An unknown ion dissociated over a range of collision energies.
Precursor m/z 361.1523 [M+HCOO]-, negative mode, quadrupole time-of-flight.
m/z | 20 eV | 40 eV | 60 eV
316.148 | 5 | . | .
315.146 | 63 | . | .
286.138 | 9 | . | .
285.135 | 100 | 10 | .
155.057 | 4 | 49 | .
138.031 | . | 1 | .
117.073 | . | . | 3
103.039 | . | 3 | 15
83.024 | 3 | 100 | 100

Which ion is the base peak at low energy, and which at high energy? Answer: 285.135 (C15H17N4O2-) and 83.024 (C3H3N2O-), respectively.
{"fragments": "315.146 C16H19N4O3-; 285.135 C15H17N4O2-; 155.057 C5H7N4O2-; 83.024 C3H3N2O-", "formula": "C16H20N4O3", "smiles": "Cc1nonc1CNC(=O)N1CCC(CO)(c2ccccc2)C1", "name": "3-(hydroxymethyl)-N-[(4-methyl-1,2,5-oxadiazol-3-yl)methyl]-3-phenylpyrrolidine-1-carboxamide"}
